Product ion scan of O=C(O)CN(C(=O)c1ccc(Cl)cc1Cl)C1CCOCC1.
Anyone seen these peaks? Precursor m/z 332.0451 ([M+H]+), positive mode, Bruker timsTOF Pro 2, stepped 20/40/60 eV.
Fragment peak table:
+++ above 30% of base peak | 172.9567
++ 5-30% | 108.9845	144.9610
+ below 5% | 247.9881
